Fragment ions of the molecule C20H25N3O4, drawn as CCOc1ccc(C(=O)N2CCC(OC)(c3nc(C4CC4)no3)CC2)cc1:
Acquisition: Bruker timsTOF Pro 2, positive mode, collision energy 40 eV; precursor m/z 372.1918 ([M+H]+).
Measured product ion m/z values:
+++, over 30% | 121.0289,149.0603
++, 5 to 30% | 93.0336
